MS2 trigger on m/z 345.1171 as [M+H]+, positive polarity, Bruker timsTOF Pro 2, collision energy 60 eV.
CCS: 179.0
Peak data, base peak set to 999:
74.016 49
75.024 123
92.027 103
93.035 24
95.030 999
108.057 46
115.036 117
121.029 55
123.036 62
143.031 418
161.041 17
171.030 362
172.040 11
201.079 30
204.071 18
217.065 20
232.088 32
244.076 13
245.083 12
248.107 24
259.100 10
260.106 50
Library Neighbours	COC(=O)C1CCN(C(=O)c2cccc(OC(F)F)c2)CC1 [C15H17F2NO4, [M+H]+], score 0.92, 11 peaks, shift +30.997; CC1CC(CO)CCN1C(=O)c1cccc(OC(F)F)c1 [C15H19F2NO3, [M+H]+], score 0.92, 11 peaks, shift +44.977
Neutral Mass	344.1085
Candidate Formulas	C21H22Cl2 (-0.1 ppm), C19H18ClFN2O (+1.9 ppm), C18H23Cl2FO (-3.4 ppm), C17H14F2N4O2 (+3.9 ppm), C10H22FN4O4PS (+4.3 ppm); 83 CHNOPSFCl formulas within 10 ppm
Formula	C17H14F2N4O2
Smiles	n1(C)cnnc1-c1ccccc1NC(=O)c1cccc(OC(F)F)c1
